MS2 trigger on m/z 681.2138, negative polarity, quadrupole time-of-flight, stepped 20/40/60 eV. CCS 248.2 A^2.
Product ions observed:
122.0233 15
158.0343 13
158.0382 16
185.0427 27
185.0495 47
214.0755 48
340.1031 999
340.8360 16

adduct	[2M-H]-
formula	C14H14F3N5O2
fragments	340.1031 C14H13F3N5O2-
smiles	COC1(C(F)(F)F)CN(C(=O)Nc2cnn(-c3ccncc3)c2)C1
